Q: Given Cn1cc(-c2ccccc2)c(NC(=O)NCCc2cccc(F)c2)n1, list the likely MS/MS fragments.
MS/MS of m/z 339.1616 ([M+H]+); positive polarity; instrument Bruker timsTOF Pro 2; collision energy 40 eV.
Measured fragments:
strong (>30%): 200.082 [C11H10N3O+] 123.061 [C8H8F+] 103.055 [C8H7+]
medium (5-30%): 182.071 [C11H8N3+] 174.103 [C10H12N3+] 157.076 [C10H9N2+] 130.066
weak (<5%): 185.059 [C10H7N3O+] 183.056 [C11H7N2O+] 158.060 155.061 140.088 [C8H11FN+] 133.078 132.081 [C9H10N+] 117.057 77.039 [C6H5+]
